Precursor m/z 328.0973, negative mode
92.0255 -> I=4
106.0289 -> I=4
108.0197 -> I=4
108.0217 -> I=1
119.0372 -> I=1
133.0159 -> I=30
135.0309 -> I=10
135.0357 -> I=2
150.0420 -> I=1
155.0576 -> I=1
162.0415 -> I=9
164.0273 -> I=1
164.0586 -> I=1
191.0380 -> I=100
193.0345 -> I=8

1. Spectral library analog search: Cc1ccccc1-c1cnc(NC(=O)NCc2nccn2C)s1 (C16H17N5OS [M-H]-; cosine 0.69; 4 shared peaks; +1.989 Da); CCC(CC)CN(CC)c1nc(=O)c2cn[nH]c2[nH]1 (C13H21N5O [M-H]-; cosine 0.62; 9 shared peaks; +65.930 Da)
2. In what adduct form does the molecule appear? [M-H]-
3. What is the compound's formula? C16H16ClN5O
4. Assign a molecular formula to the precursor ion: C16H15ClN5O-
5. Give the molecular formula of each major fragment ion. 162.0415 C6H4N5O-, 135.0309 C5H3N4O-, 133.0159 C5HN4O-
6. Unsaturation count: 11
7. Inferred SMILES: O=c1nc(NCC2(c3cccc(Cl)c3)CCC2)[nH]c2[nH]ncc12
8. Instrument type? Bruker timsTOF Pro 2
9. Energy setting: 60 eV
10. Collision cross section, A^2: 181.8
